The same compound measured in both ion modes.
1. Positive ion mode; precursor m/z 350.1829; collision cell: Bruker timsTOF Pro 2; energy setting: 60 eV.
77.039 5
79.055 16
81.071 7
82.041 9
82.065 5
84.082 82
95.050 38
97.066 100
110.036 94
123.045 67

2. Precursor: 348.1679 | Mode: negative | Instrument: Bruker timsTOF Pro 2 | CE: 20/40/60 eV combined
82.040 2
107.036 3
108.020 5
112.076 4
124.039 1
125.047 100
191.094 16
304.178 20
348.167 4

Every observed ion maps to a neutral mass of 349.1756 from 350.1829 as [M+H]+, 349.1752 from 348.1679 as [M-H]-.
1. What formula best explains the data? C16H23N5O4
2. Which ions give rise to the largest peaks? from the [M-H]- precursor, 304.178 C15H22N5O2-, 191.094 C9H11N4O-, 125.047 C4H5N4O-, 112.076 C6H10NO-, 108.020 C4H2N3O-
3. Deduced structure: OC(=O)C1(C(=O)N2CCC(n3cnc(C(N)=O)c3N)CC2)CC1(C)C
